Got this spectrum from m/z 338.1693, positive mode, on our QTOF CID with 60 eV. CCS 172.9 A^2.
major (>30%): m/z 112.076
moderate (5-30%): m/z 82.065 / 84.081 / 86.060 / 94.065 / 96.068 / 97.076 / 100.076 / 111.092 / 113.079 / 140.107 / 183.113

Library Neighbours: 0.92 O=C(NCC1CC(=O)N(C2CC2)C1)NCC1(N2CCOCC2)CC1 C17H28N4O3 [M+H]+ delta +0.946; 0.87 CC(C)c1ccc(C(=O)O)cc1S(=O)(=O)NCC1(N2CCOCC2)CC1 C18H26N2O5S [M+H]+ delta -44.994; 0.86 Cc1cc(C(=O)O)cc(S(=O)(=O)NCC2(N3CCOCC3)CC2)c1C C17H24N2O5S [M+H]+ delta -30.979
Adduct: [M+H]+
Neutral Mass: 337.1613
Formula: C14H22F3N3O3
Groups: methoxy; tertiary amine; urea; morpholine; trifluoromethyl
Smiles: COC1(C(F)(F)F)CN(C(=O)NCC2(N3CCOCC3)CC2)C1
